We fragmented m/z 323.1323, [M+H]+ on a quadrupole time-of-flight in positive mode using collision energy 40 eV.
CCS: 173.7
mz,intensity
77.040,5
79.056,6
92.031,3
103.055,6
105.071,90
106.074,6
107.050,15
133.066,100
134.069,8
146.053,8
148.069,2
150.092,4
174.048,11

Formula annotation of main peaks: 174.048 C6H6F2N3O+, 150.092 C9H12NO+, 146.053 C5H6F2N3+. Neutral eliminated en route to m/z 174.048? C9H11NO. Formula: C15H16F2N4O2. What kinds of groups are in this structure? urea; benzene ring; pyrazole. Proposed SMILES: c1cccc2c1OCC(NC(=O)Nc1cnn(CC(F)F)c1)C2.
